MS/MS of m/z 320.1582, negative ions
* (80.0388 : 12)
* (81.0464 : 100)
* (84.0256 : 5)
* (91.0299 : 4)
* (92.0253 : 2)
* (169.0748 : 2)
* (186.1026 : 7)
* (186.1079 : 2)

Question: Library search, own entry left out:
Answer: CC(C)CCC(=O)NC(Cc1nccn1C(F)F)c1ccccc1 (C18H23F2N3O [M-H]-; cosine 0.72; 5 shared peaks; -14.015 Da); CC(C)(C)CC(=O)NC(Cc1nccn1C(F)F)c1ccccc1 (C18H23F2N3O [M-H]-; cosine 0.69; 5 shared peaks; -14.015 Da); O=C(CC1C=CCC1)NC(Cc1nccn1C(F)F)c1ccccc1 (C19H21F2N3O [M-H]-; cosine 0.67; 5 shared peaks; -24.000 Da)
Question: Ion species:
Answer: [M-H]-
Question: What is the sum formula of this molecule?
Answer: C17H21F2N3O
Question: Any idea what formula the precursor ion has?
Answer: C17H20F2N3O-
Question: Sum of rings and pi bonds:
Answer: 8
Question: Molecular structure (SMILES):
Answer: n1ccn(C(F)F)c1CC(NC(=O)CCCC)c1ccccc1
Question: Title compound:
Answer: N-{2-[1-(difluoromethyl)-1H-imidazol-2-yl]-1-phenylethyl}pentanamide
Question: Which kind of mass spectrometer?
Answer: Bruker timsTOF Pro 2
Question: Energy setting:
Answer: 60 eV
Question: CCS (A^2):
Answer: 175.5
